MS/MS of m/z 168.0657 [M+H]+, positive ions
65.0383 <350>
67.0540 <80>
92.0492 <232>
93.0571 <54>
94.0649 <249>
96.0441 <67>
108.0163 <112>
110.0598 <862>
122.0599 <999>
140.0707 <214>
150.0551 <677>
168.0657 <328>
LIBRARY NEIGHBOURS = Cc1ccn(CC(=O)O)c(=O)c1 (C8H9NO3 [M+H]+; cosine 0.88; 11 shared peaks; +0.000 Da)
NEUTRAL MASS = 167.0582
CANDIDATE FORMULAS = C8H9NO3 (+1.1 ppm), C6H11F2NS (+2.4 ppm)
FORMULA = C8H9NO3
FRAGMENTS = 150.0551 C8H8NO2+, 122.0599 C7H8NO+, 110.0598 C6H8NO+, 94.0649 C6H8N+, 92.0492 C6H6N+
SMILES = Cc1cccn(CC(=O)O)c1=O
INSTRUMENT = Orbitrap ID-X
COLLISION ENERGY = stepped or merged NCE 20/30/60
